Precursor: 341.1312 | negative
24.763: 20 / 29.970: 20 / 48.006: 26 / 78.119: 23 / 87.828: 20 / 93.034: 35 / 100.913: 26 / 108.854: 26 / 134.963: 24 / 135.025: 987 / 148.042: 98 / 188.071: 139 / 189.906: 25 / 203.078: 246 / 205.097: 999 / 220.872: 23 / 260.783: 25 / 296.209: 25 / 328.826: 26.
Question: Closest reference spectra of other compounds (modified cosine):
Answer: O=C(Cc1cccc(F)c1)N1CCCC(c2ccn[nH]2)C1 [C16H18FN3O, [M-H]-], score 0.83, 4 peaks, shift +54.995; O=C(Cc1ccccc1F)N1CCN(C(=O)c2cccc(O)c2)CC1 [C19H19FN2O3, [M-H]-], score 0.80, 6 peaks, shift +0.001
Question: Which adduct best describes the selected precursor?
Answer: [M-H]-
Question: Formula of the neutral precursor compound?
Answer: C19H19FN2O3
Question: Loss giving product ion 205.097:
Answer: C8H5FO
Question: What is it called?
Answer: 2-(3-fluorophenyl)-1-[4-(3-hydroxybenzoyl)piperazin-1-yl]ethan-1-one
Question: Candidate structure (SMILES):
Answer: O=C(Cc1cccc(F)c1)N1CCN(C(=O)c2cccc(O)c2)CC1
Question: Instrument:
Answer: Bruker timsTOF Pro 2
Question: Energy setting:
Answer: 40 eV
Question: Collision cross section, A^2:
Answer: 188.9
